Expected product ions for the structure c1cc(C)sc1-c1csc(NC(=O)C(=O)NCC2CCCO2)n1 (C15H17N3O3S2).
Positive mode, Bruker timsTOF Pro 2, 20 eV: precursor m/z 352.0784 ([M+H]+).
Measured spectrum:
(85.065,4) (102.092,36) (130.087,2) (197.021,6) (223.000,100) (224.996,9) (250.995,2) (352.079,86).
Collision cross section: 187.6
